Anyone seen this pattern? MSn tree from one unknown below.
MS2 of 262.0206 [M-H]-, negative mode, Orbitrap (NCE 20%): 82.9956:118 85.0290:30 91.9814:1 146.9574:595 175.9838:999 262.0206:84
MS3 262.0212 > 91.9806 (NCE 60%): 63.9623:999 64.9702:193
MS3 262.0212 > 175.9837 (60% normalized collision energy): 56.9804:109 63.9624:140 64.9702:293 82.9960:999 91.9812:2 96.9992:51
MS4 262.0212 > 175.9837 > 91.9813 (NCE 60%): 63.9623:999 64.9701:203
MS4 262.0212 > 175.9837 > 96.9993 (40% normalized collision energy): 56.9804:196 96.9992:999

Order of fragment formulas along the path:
C9H12NO4S2- -(C8H10O2S)-> CH2NO2S-
C9H12NO4S2- -(C4H6O2)-> C5H6NO2S2- -(C4H4S)-> CH2NO2S-
C9H12NO4S2- -(C4H6O2)-> C5H6NO2S2- -(CH3O2S)-> C4H3NS-
Q: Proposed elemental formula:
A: C9H13NO4S2
Q: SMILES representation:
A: CN(C(C)(C)C(=O)O)S(=O)(=O)c1cccs1
